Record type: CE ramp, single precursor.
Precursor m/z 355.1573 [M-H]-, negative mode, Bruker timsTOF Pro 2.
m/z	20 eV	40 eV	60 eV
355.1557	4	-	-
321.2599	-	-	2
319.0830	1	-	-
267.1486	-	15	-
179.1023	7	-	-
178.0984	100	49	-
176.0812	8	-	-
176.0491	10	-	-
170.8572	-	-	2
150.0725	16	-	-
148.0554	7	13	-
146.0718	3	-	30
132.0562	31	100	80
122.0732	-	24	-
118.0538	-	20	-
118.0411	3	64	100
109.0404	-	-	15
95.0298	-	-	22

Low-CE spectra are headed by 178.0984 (C9H12N3O-); high-CE spectra are headed by 118.0411 (C6H4N3-).
Q: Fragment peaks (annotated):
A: 178.0984 C9H12N3O-, 150.0725 C9H9FN-, 148.0554 C9H7FN-, 146.0718 C8H8N3-, 132.0562 C7H6N3-, 118.0538 C7H6N2-, 118.0411 C6H4N3-, 95.0298 C6H4F-
Q: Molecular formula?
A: C19H21FN4O2
Q: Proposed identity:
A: 3-[(1R,2S)-2-(3-fluorophenyl)cyclopropyl]-1-[2-(morpholin-4-yl)pyridin-3-yl]urea
Q: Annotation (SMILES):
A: O=C(Nc1cccnc1N1CCOCC1)NC1CC1c1cccc(F)c1
